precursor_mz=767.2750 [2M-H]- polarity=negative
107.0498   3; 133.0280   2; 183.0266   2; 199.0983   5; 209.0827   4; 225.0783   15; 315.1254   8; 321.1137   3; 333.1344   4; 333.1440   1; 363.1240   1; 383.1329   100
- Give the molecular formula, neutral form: C20H18F2N4O2
- Fragment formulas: 383.1329 C20H17F2N4O2-, 315.1254 C19H15N4O-, 225.0783 C12H9N4O-
- Deduced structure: O=C(Cc1ccccc1OC(F)F)Nc1cccc(-c2nc(C3CC3)n[nH]2)c1
- Which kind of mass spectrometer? Bruker timsTOF Pro 2
- CE: stepped 20/40/60 eV
- CCS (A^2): 267.1
